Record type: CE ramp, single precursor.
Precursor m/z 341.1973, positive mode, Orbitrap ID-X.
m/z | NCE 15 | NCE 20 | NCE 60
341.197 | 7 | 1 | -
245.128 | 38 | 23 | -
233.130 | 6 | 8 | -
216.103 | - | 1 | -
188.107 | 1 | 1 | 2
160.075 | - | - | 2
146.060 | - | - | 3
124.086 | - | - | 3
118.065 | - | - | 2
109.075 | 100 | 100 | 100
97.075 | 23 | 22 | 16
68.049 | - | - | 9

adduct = [M+H]+
fragments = 245.128 C14H17N2O2+, 109.075 C6H9N2+, 97.075 C5H9N2+
formula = C19H24N4O2
smiles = Cc1n[nH]c(C)c1CNC(=O)COc1cccc2c1ccn2C(C)C
